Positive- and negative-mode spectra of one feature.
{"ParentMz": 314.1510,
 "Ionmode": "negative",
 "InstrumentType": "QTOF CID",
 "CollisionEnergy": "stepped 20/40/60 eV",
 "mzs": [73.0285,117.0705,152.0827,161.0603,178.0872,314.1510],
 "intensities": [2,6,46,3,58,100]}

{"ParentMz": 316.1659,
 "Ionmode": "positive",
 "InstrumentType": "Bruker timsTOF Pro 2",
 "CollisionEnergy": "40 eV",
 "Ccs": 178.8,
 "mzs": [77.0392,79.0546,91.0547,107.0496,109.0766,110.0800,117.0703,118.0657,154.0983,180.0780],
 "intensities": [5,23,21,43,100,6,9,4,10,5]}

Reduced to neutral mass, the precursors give 315.1583 from 314.1510 as [M-H]-; 315.1586 from 316.1659 as [M+H]+.
From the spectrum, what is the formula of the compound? C17H21N3O3. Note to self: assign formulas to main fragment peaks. from the [M+H]+ precursor, 154.0983 C7H12N3O+; 117.0703 C9H9+; 109.0766 C6H9N2+; 91.0547 C7H7+; 79.0546 C6H7+. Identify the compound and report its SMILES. Cc1cc(C)n(CC(=O)NC(c2ccccc2)C(C)C(=O)O)n1.
